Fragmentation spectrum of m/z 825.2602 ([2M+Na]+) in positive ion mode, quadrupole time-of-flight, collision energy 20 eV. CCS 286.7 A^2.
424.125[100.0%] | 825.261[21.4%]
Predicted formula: C21H18F3N3O2
